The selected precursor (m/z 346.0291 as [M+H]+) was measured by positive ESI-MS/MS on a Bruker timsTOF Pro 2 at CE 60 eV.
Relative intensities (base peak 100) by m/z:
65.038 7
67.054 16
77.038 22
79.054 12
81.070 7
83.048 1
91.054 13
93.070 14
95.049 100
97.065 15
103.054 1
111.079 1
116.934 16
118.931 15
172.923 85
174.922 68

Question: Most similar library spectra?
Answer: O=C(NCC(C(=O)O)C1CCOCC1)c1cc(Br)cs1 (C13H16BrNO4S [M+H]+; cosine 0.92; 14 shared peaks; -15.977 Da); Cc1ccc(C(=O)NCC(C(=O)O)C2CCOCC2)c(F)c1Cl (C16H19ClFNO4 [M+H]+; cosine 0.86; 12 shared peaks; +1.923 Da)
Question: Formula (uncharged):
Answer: C13H16BrNO5
Question: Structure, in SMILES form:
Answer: O=C(NCC(C(=O)O)C1CCOCC1)c1ccc(Br)o1
